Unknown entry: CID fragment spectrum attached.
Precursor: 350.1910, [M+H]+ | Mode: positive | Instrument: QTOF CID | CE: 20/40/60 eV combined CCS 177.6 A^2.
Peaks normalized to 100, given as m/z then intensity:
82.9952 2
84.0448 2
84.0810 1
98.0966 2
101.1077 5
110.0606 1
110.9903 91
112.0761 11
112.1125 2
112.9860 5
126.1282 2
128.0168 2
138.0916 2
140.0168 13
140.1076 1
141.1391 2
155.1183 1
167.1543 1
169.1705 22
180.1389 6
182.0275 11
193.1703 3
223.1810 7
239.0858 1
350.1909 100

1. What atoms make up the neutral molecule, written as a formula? C18H27N3O2S
2. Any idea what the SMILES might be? O=C(NCCC(=O)N1CCCN(CC2CCC2)CC1)c1cccs1
